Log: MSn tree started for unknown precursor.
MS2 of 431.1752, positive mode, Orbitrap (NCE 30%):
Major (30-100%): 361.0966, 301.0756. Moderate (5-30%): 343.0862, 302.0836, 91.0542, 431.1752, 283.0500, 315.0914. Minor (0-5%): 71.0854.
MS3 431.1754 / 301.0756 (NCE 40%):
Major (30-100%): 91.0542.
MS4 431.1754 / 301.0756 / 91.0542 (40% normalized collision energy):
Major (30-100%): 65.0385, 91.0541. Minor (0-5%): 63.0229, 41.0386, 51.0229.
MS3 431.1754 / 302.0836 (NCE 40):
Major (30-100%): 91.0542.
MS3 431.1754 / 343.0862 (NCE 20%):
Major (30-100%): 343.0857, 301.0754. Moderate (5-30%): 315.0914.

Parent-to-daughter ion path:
C21H27N4O4S+, minus C7H14O2 gives C14H13N4O2S+, minus C7H6N4O2S gives C7H7+
C21H27N4O4S+, minus C5H12O gives C16H15N4O3S+
Adduct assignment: [M+H]+
Deduce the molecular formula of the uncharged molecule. C21H26N4O4S
Propose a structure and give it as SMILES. CCCCCOC(=O)CSc1nc2c(c(=O)n(Cc3ccccc3)c(=O)n2C)n1C
